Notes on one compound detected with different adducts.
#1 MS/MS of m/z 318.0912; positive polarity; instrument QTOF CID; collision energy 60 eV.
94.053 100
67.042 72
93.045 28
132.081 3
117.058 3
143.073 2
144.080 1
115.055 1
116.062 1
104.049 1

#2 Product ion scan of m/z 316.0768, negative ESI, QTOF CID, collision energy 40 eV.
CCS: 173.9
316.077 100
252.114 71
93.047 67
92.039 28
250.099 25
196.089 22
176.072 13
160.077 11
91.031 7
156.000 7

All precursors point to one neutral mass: 317.0839 from 318.0912 as [M+H]+; 317.0841 from 316.0768 as [M-H]-.
FORMULA	C15H15N3O3S
FRAGMENTS	from the [M-H]- precursor, 160.077 C10H10NO-, 156.000 C5H4N2O2S-, 93.047 C5H5N2-, 92.039 C5H4N2-, 91.031 C5H3N2-
SMILES	O=C1CCCc2cc(S(=O)(=O)Nc3cccnc3)ccc2N1
